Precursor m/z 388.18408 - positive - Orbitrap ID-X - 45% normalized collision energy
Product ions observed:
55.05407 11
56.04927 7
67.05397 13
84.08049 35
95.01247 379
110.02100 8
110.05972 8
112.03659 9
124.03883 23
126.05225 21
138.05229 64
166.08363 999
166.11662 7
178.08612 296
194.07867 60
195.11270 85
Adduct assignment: [M+H]+. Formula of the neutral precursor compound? C18H24F3N3O3. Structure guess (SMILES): O=C(NC1CCN(C(=O)c2ccoc2)CC1)C1CCCN(CC(F)(F)F)C1.
